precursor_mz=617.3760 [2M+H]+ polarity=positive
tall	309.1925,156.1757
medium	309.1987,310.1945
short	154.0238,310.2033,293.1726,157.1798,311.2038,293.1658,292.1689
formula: C15H24N4O3
groups: amide, piperidine, pyrimidine
smiles: C(CC1CCN(C(=O)c2[nH]c(=O)[nH]c(=O)c2N)CC1)C(C)C
name: 5-amino-6-[4-(3-methylbutyl)piperidine-1-carbonyl]-1,2,3,4-tetrahydropyrimidine-2,4-dione
instrument: Bruker timsTOF Pro 2
collision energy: stepped 20/40/60 eV
